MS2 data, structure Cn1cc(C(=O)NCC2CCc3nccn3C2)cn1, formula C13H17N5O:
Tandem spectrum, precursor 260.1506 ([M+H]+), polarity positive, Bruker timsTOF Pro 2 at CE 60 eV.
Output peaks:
81.0452=7 82.0292=4 82.0525=3 109.0400=100 119.0612=9 121.0766=15 133.0769=2 135.0924=3
